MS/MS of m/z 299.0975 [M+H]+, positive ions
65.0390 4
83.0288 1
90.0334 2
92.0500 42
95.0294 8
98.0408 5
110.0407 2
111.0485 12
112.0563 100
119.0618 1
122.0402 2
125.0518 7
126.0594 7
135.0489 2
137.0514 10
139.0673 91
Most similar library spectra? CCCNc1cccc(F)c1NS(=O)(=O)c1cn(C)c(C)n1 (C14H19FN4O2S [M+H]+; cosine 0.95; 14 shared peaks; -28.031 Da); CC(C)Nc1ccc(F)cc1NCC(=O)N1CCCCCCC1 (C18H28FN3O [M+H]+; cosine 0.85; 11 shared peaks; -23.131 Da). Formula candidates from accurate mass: C12H15FN4O2S (+0.8 ppm), C15H20ClO2P (+4.3 ppm), C13H16FN2O3P (+6.6 ppm), C17H15ClN2O (+9.8 ppm); 46 CHNOPSFCl formulas within 10 ppm. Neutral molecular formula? C12H15FN4O2S. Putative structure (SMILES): CCCNc1cccc(F)c1NS(=O)(=O)c1c[nH]cn1. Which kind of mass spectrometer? Bruker timsTOF Pro 2. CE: 60 eV. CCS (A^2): 161.0.
